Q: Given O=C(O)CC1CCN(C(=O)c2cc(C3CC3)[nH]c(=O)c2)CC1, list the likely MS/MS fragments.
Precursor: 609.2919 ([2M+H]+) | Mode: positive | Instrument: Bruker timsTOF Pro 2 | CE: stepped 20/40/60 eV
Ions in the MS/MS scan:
strong (>30%): 305.150 [C16H21N2O4+]
medium (5-30%): 162.055 [C9H8NO2+] 287.139 [C16H19N2O3+]
Collision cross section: 237.8
